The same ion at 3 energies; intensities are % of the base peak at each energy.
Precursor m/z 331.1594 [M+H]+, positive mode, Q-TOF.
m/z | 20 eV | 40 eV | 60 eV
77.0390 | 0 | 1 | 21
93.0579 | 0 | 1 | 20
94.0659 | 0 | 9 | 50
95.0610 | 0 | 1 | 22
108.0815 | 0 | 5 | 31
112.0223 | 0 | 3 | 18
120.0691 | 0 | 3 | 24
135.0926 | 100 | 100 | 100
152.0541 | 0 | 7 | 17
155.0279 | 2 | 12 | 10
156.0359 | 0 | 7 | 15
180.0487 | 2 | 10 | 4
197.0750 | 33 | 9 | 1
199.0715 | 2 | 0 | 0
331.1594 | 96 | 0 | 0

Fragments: 197.0750 C9H13N2OS+; 180.0487 C9H10NOS+; 156.0359 C6H8N2OS+; 155.0279 C6H7N2OS+; 152.0541 C8H10NS+; 135.0926 C8H11N2+; 120.0691 C7H8N2+; 112.0223 C5H6NS+
Formula: C17H22N4OS
Smiles: Cc1nc(CC2CC2)sc1C(=O)NC1CCCc2nn(C)cc21
